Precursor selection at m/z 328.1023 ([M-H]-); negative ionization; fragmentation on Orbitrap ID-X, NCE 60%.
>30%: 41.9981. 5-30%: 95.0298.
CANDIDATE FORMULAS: C12H25Cl2N3OS (+0.1 ppm), C15H20FNO4S (-0.4 ppm), C16H21F2NS2 (+3.7 ppm), C10H15F4N5O3 (-4.6 ppm); 27 CHNOPSFCl formulas within 5 ppm
FORMULA: C15H20FNO4S
FRAGMENTS: 95.0298 C6H4F-, 41.9981 CNO-
RDBE: 6
SMILES: O=C(CCC1CCCOC1)NS(=O)(=O)Cc1cccc(F)c1
